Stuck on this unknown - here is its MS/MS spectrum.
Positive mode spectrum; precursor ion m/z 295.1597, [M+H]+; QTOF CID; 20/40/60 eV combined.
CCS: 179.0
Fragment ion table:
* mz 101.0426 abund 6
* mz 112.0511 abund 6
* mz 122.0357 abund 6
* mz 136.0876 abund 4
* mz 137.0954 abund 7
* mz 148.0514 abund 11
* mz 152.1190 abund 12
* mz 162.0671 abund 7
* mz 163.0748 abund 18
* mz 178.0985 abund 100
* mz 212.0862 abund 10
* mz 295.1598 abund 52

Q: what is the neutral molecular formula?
C14H22N4OS
Give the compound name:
1-(2-tert-butylpyrimidin-5-yl)-3-{[1-(methylsulfanyl)cyclopropyl]methyl}urea
Molecular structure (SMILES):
CSC1(CNC(=O)Nc2cnc(C(C)(C)C)nc2)CC1
